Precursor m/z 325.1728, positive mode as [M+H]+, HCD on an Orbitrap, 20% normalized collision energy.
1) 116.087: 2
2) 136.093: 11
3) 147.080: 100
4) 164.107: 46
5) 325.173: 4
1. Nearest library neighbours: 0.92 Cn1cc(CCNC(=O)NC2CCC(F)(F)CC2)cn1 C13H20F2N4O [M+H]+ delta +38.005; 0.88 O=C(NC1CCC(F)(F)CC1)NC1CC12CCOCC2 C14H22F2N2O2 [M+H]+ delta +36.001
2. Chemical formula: C17H22F2N2O2
3. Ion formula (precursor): C17H23F2N2O2+
4. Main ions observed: 164.107 C10H14NO+; 147.080 C10H11O+; 136.093 C6H12F2N+
5. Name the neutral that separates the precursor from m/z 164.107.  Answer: C7H9F2NO
6. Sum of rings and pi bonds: 7
7. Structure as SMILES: C1(F)(F)CCC(NC(=O)NCC2CCOc3ccccc32)CC1
